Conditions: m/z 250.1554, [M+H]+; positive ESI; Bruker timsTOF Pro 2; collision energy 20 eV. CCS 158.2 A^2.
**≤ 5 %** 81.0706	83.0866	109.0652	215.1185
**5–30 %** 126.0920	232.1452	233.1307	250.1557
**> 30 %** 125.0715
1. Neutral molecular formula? C13H19N3O2
2. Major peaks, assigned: 233.1307 C13H17N2O2+, 232.1452 C13H18N3O+, 125.0715 C6H9N2O+
3. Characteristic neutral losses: H3N (ammonia) to 233.1307, H2O (water) to 232.1452
4. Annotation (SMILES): Cn1cccc(NC(=O)C2CCCC(N)C2)c1=O
